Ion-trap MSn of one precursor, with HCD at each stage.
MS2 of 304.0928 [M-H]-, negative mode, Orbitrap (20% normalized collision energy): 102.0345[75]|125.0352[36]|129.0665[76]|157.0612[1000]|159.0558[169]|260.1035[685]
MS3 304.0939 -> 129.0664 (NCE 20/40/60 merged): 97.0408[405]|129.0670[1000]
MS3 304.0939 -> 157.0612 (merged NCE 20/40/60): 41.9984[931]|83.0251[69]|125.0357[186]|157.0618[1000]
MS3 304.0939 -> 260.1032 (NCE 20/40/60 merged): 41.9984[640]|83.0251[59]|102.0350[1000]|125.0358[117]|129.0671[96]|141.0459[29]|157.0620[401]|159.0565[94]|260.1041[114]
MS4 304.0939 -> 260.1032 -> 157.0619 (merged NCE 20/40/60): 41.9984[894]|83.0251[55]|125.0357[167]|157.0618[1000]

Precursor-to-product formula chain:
C14H14N3O5- -(CO2)-> C13H14N3O3-
FORMULA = C14H15N3O5
SMILES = c12ccccc1c(=O)n(CC(=O)NCCOC)nc2C(=O)O
